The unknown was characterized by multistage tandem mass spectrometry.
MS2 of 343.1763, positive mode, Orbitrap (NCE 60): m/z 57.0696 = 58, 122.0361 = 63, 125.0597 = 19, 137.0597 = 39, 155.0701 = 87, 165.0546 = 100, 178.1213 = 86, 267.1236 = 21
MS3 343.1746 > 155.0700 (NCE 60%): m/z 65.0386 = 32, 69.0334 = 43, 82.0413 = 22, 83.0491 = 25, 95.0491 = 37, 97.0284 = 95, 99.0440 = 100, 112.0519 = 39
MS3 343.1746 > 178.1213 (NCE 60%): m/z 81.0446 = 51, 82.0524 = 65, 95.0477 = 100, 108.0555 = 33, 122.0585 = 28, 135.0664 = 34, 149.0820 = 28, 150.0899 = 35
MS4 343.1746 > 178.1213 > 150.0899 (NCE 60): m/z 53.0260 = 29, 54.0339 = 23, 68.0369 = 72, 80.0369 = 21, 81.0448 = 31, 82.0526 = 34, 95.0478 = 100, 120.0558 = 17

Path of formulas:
C18H23N4O3+ -(C9H9O3)-> C9H14N4+ -(C2H4)-> C7H10N4+
Ion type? [M+H]+
What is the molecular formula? C18H22N4O3
Write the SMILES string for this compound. COc1cc(OC)cc(C(=O)NCc2ccnc(N3CCCC3)n2)c1
